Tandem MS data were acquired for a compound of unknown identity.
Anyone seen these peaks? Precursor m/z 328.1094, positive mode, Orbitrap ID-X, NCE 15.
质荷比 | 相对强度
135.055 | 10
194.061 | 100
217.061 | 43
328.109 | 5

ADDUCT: [M+H]+
NEUTRAL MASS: 327.1019
PRECURSOR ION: C17H15FN3O3+
FRAGMENTS: 217.061 C11H9N2O3+; 194.061 C10H9FNO2+; 135.055 C7H7N2O+
FORMULA: C17H14FN3O3
RDBE: 12
GROUPS: amide, benzene ring, aryl fluoride
SMILES: O=C(CCC(=O)Nc1noc2ccccc12)Nc1ccc(F)cc1
